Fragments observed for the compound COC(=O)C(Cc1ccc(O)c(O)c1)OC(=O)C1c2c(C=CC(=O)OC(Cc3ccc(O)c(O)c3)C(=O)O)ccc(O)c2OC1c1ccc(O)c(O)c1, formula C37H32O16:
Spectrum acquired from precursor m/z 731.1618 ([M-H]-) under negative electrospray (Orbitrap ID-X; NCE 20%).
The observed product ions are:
533.1092 <100>;
507.1301 <4>;
339.0512 <9>;
321.0401 <18>
